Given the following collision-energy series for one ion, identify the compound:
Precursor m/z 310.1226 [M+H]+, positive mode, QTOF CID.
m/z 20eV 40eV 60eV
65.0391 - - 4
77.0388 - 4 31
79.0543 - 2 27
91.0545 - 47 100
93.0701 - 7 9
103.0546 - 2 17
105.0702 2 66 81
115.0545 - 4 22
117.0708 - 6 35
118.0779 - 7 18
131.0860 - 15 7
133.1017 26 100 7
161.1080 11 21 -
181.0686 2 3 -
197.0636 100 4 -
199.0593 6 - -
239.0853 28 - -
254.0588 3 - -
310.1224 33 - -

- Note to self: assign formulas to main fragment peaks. 197.0636 C10H13O2S+; 133.1017 C10H13+; 131.0860 C10H11+; 118.0779 C9H10+; 117.0708 C9H9+; 115.0545 C9H7+; 79.0543 C6H7+; 77.0388 C6H5+
- So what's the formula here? C14H19N3O3S
- Proposed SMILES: O=S(=O)(Nc1nonc1CC)c1ccc(C(C)(C)C)cc1
